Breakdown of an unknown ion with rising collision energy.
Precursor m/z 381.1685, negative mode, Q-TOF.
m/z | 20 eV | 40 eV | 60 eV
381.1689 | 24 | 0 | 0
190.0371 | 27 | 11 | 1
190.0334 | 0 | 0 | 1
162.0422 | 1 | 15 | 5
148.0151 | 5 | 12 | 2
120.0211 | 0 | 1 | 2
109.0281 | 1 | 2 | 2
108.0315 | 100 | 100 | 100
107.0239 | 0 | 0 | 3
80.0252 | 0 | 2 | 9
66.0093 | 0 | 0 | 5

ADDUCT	[M-H]-
FRAGMENTS	190.0371 C7H4N5O2-; 162.0422 C6H4N5O-; 108.0315 C3H2N5-
FORMULA	C19H22N6O3
SMILES	COc1cccc(C2CCN(C(=O)CCc3nc(-c4nnc[nH]4)no3)CC2)c1
